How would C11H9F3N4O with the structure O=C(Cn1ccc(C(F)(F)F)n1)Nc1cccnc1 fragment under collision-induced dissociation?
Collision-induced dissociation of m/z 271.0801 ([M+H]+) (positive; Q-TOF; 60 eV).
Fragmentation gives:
Intense (>30%) at m/z 121.0398 [C6H5N2O+]; 107.0607 [C6H7N2+]; 80.0498 [C5H6N+]; 79.0420.
Moderate (5-30%) at m/z 149.0323 [C5H4F3N2+]; 101.0198; 99.0354 [C4H4FN2+]; 95.0608 [C5H7N2+]; 78.0342 [C5H4N+]; 67.0421.
Faint (<5%) at m/z 131.0415 [C5H5F2N2+]; 129.0269; 122.0205; 102.0150 [C4H2F2N+]; 94.0294 [C5H4NO+]; 93.0452 [C5H5N2+]; 75.0042; 68.9950 [CF3+].
CCS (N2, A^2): 158.3
